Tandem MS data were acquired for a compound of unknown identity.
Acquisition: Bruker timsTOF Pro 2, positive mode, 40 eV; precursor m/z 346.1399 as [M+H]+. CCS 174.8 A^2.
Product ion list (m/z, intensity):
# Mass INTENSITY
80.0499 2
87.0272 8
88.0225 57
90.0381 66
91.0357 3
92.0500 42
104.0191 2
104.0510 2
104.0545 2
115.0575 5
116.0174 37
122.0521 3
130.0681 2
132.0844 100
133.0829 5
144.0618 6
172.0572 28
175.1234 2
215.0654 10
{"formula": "C15H21F2N3O2S", "groups": "urea, thioether, pyridine", "smiles": "CC1CCN(C(=O)NCc2cccnc2OCC(F)F)CCS1"}
